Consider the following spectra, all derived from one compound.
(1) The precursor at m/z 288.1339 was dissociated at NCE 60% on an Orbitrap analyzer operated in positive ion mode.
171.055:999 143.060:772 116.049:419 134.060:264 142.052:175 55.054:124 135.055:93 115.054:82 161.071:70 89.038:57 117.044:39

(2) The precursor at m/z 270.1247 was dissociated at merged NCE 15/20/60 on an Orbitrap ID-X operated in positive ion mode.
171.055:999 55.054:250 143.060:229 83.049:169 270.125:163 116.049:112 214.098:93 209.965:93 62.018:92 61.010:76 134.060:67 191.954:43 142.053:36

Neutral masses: 287.1266 from 288.1339 as [M+H]+, 287.1280 from 270.1247 as [M+H-H2O]+.
Q: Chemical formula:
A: C15H17N3O3
Q: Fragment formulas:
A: from the [M+H-H2O]+ precursor, 171.055 C10H7N2O+, 143.060 C9H7N2+, 116.049 C8H6N+, 83.049 C5H7O+, 55.054 C4H7+
Q: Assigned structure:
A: CC(NC(=O)c1ccc(-n2cccn2)cc1)C(C)C(=O)O
